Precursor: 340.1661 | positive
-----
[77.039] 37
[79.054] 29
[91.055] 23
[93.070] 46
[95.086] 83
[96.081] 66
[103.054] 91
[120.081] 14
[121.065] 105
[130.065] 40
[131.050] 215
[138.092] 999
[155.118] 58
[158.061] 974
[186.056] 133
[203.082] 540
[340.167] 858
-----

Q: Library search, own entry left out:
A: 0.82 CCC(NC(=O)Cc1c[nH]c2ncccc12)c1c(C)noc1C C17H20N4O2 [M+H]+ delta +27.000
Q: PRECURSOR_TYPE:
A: [M+H]+
Q: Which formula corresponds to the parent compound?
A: C19H21N3O3
Q: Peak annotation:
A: 203.082 C11H11N2O2+; 186.056 C11H8NO2+; 158.061 C10H8NO+; 138.092 C8H12NO+; 121.065 C8H9O+
Q: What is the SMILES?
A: O=C1CC2(NC(=O)Cc3cc4ccccc4c(=O)[nH]3)CCCCC2N1
Q: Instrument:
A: Bruker timsTOF Pro 2
Q: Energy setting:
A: stepped 20/40/60 eV
Q: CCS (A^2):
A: 175.0
